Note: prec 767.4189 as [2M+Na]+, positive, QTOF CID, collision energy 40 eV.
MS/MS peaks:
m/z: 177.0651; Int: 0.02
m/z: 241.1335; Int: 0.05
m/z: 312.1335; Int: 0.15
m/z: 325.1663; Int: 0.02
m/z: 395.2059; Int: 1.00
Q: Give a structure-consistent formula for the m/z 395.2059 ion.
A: C20H28N4NaO3+
Q: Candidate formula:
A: C20H28N4O3
Q: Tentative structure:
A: Cc1cc(C)c(NC(=O)CN(C)CC(=O)Nc2cc(C(C)C)no2)c(C)c1
